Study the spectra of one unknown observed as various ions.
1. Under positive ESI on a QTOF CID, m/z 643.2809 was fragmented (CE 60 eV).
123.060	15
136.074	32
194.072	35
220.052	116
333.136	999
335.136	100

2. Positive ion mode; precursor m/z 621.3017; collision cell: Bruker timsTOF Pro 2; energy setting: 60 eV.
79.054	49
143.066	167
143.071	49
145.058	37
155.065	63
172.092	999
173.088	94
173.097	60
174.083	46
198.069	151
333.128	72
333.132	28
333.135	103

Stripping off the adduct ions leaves 310.1458 from 643.2809 as [2M+Na]+; 310.1472 from 621.3017 as [2M+H]+.
Molecular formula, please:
C14H22N4O2S
Note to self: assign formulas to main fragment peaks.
from the [2M+Na]+ precursor, 333.136 C14H22N4NaO2S+, 220.052 C8H11N3NaOS+, 194.072 C7H13N3NaS+, 136.074 C6H11NNaO+
Best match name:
3-[(5-tert-butyl-1,3,4-thiadiazol-2-yl)methyl]-1-{7-oxabicyclo[2.2.1]heptan-2-yl}urea
Propose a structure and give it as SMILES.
CC(C)(C)c1nnc(CNC(=O)NC2CC3CCC2O3)s1
